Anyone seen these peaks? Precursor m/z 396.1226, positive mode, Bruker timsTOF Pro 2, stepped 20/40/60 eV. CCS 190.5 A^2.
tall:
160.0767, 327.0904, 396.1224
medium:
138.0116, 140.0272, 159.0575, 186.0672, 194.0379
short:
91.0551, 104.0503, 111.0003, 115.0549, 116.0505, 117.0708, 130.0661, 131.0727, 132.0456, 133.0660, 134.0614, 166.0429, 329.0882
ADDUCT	[M+H]+
NEUTRAL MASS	395.1149
PRECURSOR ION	C20H19ClN5O2+
FRAGMENTS	327.0904 C18H16ClN2O2+, 194.0379 C10H9ClNO+, 166.0429 C9H9ClN+, 160.0767 C10H10NO+, 140.0272 C7H7ClN+, 138.0116 C7H5ClN+, 130.0661 C9H8N+, 116.0505 C8H6N+
FORMULA	C20H18ClN5O2
RDBE	14
GROUPS	amide; lactam; benzene ring; aryl chloride
SMILES	O=C(NC1CCN(c2ccc(Cl)cc2)C1=O)c1ccccc1Cn1cncn1
